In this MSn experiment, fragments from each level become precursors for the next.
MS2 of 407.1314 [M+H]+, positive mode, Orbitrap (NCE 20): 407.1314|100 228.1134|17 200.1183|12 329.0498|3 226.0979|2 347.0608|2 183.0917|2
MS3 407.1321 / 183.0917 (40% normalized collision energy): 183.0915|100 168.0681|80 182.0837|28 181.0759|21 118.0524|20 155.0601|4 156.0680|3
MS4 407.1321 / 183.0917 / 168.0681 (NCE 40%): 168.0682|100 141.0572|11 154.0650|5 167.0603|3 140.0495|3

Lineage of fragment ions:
C22H17F2N4O2+, minus C10H6F2N2O2 gives C12H11N2+, minus CH3 gives C11H8N2+
1. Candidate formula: C22H16F2N4O2
2. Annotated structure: C#Cc1cc(F)c(NC(=O)C(=O)N2CC=C(c3c[nH]c4ncccc34)CC2)c(F)c1
